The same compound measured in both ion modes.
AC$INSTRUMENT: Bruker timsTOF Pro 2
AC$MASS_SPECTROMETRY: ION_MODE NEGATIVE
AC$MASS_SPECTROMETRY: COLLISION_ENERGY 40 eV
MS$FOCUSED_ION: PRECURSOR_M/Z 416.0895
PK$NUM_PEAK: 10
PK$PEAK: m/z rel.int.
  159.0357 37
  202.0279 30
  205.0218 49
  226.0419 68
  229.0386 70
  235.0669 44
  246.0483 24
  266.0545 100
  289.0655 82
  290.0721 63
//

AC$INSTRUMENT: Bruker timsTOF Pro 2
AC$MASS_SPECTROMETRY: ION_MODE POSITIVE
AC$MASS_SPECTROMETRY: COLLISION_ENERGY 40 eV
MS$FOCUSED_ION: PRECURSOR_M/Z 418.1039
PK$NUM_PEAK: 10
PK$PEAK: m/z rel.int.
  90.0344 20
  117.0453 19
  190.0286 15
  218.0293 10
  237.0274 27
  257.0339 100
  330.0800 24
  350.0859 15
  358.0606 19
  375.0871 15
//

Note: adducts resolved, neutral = 417.0968 from 416.0895 as [M-H]-, 417.0966 from 418.1039 as [M+H]+.
{"formula": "C18H11F4N7O", "fragments": "from the [M+H]+ precursor, 257.0339 C11H5F4N2O+; 237.0274 C11H4F3N2O+", "smiles": "O=C(Nc1cccc(-c2nnn[nH]2)c1)c1cnn(-c2ccc(F)cc2)c1C(F)(F)F", "name": "1-(4-fluorophenyl)-N-[3-(1H-1,2,3,4-tetrazol-5-yl)phenyl]-5-(trifluoromethyl)-1H-pyrazole-4-carboxamide"}
